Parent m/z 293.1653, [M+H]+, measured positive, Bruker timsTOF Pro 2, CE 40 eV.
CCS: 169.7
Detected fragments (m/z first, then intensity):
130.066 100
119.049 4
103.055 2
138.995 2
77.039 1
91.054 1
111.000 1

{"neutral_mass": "292.1576", "candidate_formulas": "C19H20N2O (+1.6 ppm), C16H21FN2O2 (-2.3 ppm), C18H25ClO (-4.7 ppm); 17 CHNOPSFCl formulas within 10 ppm", "formula": "C19H20N2O", "precursor_ion": "C19H21N2O+", "fragments": "130.066 C9H8N+; 119.049 C8H7O+", "name": "N-ethyl-N-[(1H-indol-5-yl)methyl]-2-methylbenzamide", "smiles": "CCN(Cc1ccc2[nH]ccc2c1)C(=O)c1ccccc1C"}
